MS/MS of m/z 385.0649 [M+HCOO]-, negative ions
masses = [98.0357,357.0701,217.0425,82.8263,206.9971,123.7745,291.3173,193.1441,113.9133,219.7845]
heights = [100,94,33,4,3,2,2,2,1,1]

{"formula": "C13H16N4O3S2", "name": "(1-{1-[4-(methylsulfanyl)benzenesulfonyl]azetidin-3-yl}-1H-1,2,3-triazol-4-yl)methanol", "smiles": "c1cc(S(=O)(=O)N2CC(n3cc(CO)nn3)C2)ccc1SC", "instrument": "Bruker timsTOF Pro 2", "collision_energy": "stepped 20/40/60 eV", "ccs": "177.0"}
